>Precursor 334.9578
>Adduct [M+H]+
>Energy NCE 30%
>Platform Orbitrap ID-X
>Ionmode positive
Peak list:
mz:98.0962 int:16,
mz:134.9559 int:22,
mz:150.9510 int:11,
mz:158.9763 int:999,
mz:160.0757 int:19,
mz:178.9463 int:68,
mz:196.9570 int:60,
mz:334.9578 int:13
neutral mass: 333.9501
precursor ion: C12H10Cl3N2OS+
formula: C12H9Cl3N2OS
rdbe: 8
smiles: O=C(CCl)N=c1sccn1Cc1ccc(Cl)cc1Cl
